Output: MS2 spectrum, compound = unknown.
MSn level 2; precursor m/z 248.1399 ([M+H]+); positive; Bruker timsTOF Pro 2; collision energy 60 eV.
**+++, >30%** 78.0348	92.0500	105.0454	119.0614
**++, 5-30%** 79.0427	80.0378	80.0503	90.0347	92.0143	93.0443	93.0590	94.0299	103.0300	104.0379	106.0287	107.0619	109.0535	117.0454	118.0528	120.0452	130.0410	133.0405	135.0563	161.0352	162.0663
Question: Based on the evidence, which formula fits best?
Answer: C13H17N3O2
Question: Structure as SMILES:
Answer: Cc1cc(C(=O)NCC(C)C)c2c(C)noc2n1
Question: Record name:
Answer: 3,6-dimethyl-N-(2-methylpropyl)-[1,2]oxazolo[5,4-b]pyridine-4-carboxamide
